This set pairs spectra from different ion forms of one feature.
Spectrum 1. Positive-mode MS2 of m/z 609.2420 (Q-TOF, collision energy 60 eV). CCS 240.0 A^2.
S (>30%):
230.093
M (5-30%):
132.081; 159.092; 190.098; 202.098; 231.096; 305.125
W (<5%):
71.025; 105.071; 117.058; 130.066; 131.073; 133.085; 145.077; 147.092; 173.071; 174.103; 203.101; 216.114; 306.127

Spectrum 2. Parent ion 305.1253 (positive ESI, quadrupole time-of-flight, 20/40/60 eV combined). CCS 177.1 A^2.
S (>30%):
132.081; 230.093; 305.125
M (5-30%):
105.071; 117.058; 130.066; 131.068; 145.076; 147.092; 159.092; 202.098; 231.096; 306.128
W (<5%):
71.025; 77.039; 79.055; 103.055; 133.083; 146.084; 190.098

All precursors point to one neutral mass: 304.1174 from 609.2420 as [2M+H]+, 304.1180 from 305.1253 as [M+H]+.
Q: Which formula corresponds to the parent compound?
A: C14H16N4O4
Q: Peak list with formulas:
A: from the [M+H]+ precursor, 230.093 C12H12N3O2+, 202.098 C11H12N3O+, 190.098 C10H12N3O+, 105.071 C8H9+, 77.039 C6H5+
Q: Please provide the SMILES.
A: Cc1ccc(C)c(-n2cnc(=O)n2CC(=O)NCC(=O)O)c1
